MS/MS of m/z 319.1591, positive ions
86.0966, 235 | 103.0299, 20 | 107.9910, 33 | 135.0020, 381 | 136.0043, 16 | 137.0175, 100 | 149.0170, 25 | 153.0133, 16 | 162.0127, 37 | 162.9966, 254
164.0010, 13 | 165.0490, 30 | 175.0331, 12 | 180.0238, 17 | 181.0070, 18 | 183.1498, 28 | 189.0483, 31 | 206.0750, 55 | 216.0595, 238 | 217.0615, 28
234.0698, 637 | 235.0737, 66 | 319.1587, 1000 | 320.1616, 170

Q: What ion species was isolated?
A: [M+H]+
Q: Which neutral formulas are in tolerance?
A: C16H22N4OS (+1.2 ppm), C11H17F3N8 (-3.2 ppm), C17H23N2O2P (+6.6 ppm), C12H24F2O7 (+8.8 ppm); 32 CHNOPSFCl formulas within 10 ppm
Q: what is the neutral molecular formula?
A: C16H22N4OS
Q: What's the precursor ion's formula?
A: C16H23N4OS+
Q: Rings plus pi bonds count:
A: 8
Q: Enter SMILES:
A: CC(C)(CNC(=O)c1nc2cccnc2s1)N1CCCCC1
Q: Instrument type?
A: Bruker timsTOF Pro 2
Q: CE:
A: 20/40/60 eV combined
Q: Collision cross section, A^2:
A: 177.3
